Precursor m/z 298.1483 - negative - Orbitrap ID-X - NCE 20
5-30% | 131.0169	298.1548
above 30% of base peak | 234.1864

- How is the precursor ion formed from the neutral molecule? [M-H]-
- Which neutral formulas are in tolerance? C15H25NO3S (+0.2 ppm), C13H19F2N5O (-0.6 ppm), C8H25N7OS2 (-2.1 ppm), C15H23ClFN3 (-2.9 ppm); 11 CHNOPSFCl formulas within 5 ppm
- Formula: C15H25NO3S
- The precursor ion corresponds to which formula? C15H24NO3S-
- Which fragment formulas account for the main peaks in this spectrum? 234.1864 C15H24NO-, 131.0169 C5H7O2S-
- Any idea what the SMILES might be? CCC(NC(=O)CC1C=CS(=O)(=O)C1)C1CCCCC1
